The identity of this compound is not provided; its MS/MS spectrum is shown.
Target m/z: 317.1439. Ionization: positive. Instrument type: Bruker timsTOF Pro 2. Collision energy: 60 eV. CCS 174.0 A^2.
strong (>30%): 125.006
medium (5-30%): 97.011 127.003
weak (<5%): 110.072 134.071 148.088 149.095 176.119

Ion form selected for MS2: [M+H]+. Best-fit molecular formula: C16H20N4OS. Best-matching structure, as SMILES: Cc1ccc(C(=O)N2CCC(c3nnc4n3CCC4)CC2)s1.
